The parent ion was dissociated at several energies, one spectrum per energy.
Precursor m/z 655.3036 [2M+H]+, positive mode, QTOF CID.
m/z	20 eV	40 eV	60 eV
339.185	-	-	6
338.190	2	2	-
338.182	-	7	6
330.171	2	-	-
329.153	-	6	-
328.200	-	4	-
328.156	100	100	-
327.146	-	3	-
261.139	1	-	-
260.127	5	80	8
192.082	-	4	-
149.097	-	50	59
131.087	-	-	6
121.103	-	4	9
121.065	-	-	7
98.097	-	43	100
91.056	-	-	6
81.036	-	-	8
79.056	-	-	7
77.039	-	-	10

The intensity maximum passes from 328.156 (C19H22NO4+) at low energy to 98.097 (C6H12N+) at high energy.
MS2 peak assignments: 328.156 C19H22NO4+; 260.127 C15H18NO3+; 149.097 C10H13O+; 98.097 C6H12N+. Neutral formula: C19H21NO4. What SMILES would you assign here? CC1CCN(C(=O)Cc2ccc(C(=O)O)cc2)C(c2ccco2)C1.
